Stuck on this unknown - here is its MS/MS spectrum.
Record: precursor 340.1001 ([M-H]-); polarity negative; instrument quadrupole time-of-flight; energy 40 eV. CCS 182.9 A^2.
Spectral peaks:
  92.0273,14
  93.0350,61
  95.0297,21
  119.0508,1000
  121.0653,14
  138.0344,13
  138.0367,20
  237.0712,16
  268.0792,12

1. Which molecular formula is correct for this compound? C19H16FNO4
2. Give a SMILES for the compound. O=C(O)CCc1ccc(OCc2coc(-c3cccc(F)c3)n2)cc1
